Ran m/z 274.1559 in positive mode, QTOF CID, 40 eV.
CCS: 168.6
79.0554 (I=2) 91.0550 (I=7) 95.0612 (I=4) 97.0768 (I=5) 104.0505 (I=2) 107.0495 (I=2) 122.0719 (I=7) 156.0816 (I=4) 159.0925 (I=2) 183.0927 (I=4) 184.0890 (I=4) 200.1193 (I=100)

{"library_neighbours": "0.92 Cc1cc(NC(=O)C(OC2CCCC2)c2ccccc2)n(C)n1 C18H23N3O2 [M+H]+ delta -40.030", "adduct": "[M+H]+", "formula": "C15H19N3O2", "fragments": "200.1193 C12H14N3+, 122.0719 C6H8N3+, 91.0550 C7H7+", "diagnostic_ions": "91.0550 = benzyl/tropylium", "smiles": "CCOC(C(=O)Nc1cc(C)nn1C)c1ccccc1"}
